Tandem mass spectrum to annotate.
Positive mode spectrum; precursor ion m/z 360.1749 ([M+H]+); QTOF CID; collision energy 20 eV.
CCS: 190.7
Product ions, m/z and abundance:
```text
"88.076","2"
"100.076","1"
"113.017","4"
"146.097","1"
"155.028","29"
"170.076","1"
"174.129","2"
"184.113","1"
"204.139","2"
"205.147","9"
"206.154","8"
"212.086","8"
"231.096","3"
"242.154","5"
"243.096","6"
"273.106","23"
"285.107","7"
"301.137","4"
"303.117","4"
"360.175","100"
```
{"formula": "C19H25N3O2S", "name": "N-(4-{[2-(2,5-dimethylphenyl)-5-methylmorpholin-4-yl]methyl}-1,3-thiazol-2-yl)acetamide", "smiles": "CC(=O)Nc1nc(CN2CC(c3cc(C)ccc3C)OCC2C)cs1"}
